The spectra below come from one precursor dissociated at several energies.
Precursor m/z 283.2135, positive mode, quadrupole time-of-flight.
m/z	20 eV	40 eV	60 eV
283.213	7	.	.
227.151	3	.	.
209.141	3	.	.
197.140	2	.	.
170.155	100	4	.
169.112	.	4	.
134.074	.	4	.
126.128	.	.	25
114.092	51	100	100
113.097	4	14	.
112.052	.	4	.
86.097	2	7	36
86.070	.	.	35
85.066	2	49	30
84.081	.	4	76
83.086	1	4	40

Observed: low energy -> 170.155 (C10H20NO+) base peak; high energy -> 114.092 (C6H12NO+) base peak.
Which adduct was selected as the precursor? [M+H]+
Main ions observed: 170.155 C10H20NO+; 126.128 C8H16N+; 114.092 C6H12NO+; 113.097 C7H13O+; 86.097 C5H12N+; 86.070 C3H8N3+; 85.066 C5H9O+; 84.081 C5H10N+
What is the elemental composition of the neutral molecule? C14H26N4O2
Propose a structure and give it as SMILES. CCN(Cc1nc(N(C)C)no1)C1CCOC(C)(C)C1
